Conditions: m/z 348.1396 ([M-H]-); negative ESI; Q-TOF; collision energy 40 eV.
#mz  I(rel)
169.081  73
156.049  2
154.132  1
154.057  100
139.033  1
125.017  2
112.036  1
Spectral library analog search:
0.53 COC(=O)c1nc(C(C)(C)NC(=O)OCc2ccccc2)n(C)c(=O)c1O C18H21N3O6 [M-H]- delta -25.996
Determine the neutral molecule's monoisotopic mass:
349.1460
Which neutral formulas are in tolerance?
C17H23N3O3S (+2.5 ppm), C17H20FN3O4 (+8.9 ppm), C14H25ClFN5S (-9.9 ppm); 61 CHNOPSFCl formulas within 10 ppm
Suggest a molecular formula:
C17H23N3O3S
Assign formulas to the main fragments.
169.081 C8H13N2S-; 154.057 C7H10N2S-
Sum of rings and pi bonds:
8
Molecular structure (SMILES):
CCC(C)c1csc(N(C)C(=O)c2[nH]c(C)c(C(=O)OC)c2C)n1
